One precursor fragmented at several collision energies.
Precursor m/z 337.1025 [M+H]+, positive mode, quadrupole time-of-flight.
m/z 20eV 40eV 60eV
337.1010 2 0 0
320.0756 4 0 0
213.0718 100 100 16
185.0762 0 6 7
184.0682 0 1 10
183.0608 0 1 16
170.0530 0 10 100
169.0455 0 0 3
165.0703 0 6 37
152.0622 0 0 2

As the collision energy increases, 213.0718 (C14H10FO+) gives way to 170.0530 (C12H7F+) as the dominant ion.
Which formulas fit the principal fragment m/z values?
213.0718 C14H10FO+, 184.0682 C13H9F+, 183.0608 C13H8F+, 170.0530 C12H7F+, 165.0703 C13H9+
Elemental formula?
C16H17FN2O3S
Report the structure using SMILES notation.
Cc1ccc(-c2ccc(C(=O)NCCS(N)(=O)=O)c(F)c2)cc1
Name:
3-fluoro-4'-methyl-N-(2-sulfamoylethyl)-[1,1'-biphenyl]-4-carboxamide
